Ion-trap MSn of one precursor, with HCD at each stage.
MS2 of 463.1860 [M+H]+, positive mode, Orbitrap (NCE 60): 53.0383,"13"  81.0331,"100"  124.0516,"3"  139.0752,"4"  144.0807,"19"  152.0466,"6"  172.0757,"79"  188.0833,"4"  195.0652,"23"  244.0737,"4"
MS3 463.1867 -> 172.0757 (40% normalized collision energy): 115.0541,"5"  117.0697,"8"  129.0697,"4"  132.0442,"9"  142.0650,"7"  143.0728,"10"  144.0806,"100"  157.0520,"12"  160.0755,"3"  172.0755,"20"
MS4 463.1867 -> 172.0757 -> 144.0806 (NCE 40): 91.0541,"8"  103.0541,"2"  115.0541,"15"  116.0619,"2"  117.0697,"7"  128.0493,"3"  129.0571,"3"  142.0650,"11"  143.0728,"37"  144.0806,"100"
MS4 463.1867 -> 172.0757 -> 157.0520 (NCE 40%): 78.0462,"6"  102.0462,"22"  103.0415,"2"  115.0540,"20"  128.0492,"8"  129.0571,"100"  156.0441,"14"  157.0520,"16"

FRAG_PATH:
C26H27N2O6+ -(C15H17NO5)-> C11H10NO+ -(CO)-> C10H10N+
C26H27N2O6+ -(C15H17NO5)-> C11H10NO+ -(CH3)-> C10H7NO+
FORMULA	C26H26N2O6
SMILES	COc1cc(C(=O)N(Cc2ccco2)Cc2cc3ccc(C)cc3[nH]c2=O)cc(OC)c1OC
